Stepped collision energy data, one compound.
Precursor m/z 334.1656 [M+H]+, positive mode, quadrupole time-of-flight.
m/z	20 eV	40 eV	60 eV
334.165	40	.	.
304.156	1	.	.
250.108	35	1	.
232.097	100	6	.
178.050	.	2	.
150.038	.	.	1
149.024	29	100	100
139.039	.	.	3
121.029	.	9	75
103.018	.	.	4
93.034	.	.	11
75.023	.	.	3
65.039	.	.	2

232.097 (C13H14NO3+) is most intense at low collision energy but is overtaken by 149.024 (C8H5O3+) at high collision energy.
Which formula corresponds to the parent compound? C18H23NO5. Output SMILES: O=C(O)c1ccc(C(=O)N2CCC(OC3CCOCC3)CC2)cc1.
